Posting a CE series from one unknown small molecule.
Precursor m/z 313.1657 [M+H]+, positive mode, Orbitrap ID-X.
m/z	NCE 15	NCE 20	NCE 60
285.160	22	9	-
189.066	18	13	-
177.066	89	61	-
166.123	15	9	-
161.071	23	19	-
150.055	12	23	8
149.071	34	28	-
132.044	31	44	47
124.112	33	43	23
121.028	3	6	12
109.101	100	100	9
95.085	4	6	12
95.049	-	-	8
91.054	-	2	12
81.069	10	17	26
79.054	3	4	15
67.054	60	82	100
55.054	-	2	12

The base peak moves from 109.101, C8H13+, at the lowest energy to 67.054, C5H7+, at the highest.
What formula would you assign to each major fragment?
166.123 C10H16NO+, 124.112 C8H14N+, 109.101 C8H13+, 95.085 C7H11+, 91.054 C7H7+, 81.069 C6H9+, 79.054 C6H7+, 67.054 C5H7+
Proposed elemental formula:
C17H20N4O2
Can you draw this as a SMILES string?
O=C(Cn1nnc2ccccc2c1=O)NCCC1=CCCCC1
